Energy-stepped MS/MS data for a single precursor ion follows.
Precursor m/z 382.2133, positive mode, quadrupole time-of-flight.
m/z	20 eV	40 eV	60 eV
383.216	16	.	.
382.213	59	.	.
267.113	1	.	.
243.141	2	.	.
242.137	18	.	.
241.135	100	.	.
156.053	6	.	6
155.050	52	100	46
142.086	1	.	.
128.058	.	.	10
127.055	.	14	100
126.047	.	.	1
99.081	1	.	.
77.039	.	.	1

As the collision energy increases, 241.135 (C15H17N2O+) gives way to 127.055 (C10H7+) as the dominant ion.
1. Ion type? [M+H]+
2. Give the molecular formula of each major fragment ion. 241.135 C15H17N2O+; 155.050 C11H7O+; 127.055 C10H7+
3. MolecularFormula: C22H27N3O3
4. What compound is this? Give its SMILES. CC(NC(=O)N1CCN(C(=O)c2cccc3ccccc23)CC1)C1CCCO1
5. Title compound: 4-(naphthalene-1-carbonyl)-N-[1-(oxolan-2-yl)ethyl]piperazine-1-carboxamide
